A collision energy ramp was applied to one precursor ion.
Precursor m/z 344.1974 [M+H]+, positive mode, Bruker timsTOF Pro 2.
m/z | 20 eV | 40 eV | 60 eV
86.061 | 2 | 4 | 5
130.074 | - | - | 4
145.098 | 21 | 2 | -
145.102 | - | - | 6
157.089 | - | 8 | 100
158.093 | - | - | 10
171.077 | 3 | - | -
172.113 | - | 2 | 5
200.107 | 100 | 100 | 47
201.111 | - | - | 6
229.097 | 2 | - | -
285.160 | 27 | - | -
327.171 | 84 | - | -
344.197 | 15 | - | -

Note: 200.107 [C13H14NO+] is the top peak at low CE, replaced by 157.089 [C11H11N+] once the energy is high.
1. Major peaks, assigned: 327.171 C19H23N2O3+, 285.160 C17H21N2O2+, 200.107 C13H14NO+, 157.089 C11H11N+, 145.098 C6H13N2O2+
2. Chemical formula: C19H25N3O3
3. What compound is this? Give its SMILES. O=C(N)CC1COCCN1C(=O)c1cc2cc(C(C)(C)C)ccc2[nH]1
